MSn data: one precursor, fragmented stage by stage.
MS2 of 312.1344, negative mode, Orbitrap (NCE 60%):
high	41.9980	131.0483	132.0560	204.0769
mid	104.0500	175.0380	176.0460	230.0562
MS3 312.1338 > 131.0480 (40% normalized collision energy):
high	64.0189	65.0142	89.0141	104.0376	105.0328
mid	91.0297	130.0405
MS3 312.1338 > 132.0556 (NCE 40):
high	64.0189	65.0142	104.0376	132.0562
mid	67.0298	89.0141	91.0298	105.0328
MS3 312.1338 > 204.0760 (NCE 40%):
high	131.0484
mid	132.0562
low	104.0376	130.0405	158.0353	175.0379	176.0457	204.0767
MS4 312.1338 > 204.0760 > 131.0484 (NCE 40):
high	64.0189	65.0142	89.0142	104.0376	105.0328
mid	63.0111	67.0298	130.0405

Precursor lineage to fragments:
C17H18N3O3- -(C10H13O3)-> C7H5N3-
ADDUCT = [M-H]-
FORMULA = C17H19N3O3
SMILES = c1(C(=O)OCC)cnn2ccc(NC(=O)C3CC=CCC3)cc12
